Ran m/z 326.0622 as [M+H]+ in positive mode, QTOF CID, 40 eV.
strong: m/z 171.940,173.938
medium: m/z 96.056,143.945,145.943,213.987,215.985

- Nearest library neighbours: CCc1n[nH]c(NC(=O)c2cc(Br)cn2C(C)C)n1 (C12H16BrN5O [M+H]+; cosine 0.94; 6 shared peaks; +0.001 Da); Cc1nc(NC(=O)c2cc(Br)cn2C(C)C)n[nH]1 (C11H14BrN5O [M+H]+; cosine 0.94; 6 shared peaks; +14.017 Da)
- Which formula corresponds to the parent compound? C12H16BrN5O
- Label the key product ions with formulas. 213.987 C8H9BrNO+; 171.940 C5H3BrNO+; 96.056 C4H6N3+
- Putative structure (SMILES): Cc1nc(CNC(=O)c2cc(Br)cn2C(C)C)n[nH]1
- Name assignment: 4-bromo-N-[(5-methyl-1H-1,2,4-triazol-3-yl)methyl]-1-(propan-2-yl)-1H-pyrrole-2-carboxamide
